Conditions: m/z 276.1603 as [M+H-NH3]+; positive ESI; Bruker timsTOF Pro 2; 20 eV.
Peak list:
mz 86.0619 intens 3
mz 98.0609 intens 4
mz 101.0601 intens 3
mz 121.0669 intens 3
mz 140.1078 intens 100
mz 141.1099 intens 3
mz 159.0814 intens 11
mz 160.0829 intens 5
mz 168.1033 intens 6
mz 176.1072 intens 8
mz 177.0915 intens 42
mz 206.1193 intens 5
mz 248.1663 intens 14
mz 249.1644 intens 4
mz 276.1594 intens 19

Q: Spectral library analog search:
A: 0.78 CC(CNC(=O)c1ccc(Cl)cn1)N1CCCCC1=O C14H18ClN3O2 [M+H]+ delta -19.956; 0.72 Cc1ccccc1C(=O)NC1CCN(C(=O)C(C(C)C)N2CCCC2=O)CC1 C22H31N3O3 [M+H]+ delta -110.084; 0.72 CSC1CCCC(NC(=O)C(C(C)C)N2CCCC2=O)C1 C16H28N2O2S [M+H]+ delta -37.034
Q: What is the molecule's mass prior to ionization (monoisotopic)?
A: 292.1787
Q: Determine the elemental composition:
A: C16H24N2O3
Q: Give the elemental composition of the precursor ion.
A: C16H22NO3+
Q: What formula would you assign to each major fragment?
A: 248.1663 C15H22NO2+; 177.0915 C11H13O2+; 140.1078 C8H14NO+
Q: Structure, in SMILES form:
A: Cc1ccccc1OCCCC(=O)NCC(C)(C)C(N)=O
